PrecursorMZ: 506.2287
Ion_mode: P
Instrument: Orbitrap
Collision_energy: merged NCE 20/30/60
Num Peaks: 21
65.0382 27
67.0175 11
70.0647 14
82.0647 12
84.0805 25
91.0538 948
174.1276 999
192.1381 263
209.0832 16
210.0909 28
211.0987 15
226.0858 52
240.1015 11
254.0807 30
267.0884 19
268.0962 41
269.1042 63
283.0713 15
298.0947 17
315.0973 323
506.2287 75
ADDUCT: [M+H]+
FORMULA: C28H31N3O6
NAME: Benidipine
SMILES: COC(=O)C1=C(C)NC(C)=C(C(=O)OC2CCCN(Cc3ccccc3)C2)C1c1cccc([N+](=O)[O-])c1
